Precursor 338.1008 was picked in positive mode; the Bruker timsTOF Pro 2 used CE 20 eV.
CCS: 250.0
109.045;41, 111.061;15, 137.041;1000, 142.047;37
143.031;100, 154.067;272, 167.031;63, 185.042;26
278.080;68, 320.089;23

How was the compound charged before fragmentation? [M+H]+
Monoisotopic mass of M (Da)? 337.0926
Formula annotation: C17H14F3NO3
Which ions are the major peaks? 278.080 C15H11F3NO+, 167.031 C9H5F2O+, 154.067 C8H9FNO+
Neutral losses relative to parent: C2H4O2 (acetic acid) to 278.080
What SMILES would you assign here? Cc1c(F)cccc1C(=O)NC(CC(=O)O)c1ccc(F)cc1F
